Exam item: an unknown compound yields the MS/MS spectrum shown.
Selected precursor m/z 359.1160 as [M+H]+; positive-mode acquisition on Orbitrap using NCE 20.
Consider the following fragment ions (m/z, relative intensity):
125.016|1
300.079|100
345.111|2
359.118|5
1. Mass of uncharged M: 358.1084
2. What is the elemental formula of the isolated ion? C19H20ClN2O3+
3. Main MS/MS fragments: 300.079 C17H15ClNO2+
4. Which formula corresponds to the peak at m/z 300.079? C17H15ClNO2+
5. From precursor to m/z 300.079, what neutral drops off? C2H5NO
6. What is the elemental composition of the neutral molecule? C19H19ClN2O3
7. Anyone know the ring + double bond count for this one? 11
8. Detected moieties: amide, lactam, benzene ring, aryl chloride
9. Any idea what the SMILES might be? CCOc1ccc2c(c1)C(NC(C)=O)C(=O)N2Cc1cccc(Cl)c1
